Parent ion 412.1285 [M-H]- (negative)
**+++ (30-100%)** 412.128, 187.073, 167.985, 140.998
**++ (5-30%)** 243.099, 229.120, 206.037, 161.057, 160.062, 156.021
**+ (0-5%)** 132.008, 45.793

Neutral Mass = 413.1367
Formula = C19H20ClN7O2
Smiles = c1c(N2CCCC(C(=O)Nc3cc(Cl)ccc3OC)C2)ncnc1-n1cncn1
Instrument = Orbitrap ID-X
Collision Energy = NCE 20/45/60 merged
